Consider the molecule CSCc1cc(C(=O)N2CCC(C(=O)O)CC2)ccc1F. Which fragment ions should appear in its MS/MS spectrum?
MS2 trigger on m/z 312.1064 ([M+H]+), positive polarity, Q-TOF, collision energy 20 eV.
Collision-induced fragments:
# TALL (>30%)
183.028 [C9H8FOS+],312.107 [C15H19FNO3S+]
# MEDIUM (5-30%)
137.041 [C8H6FO+],264.104 [C14H15FNO3+]
# SHORT (<5%)
112.077 [C6H10NO+]
Ion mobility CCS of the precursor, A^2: 173.0
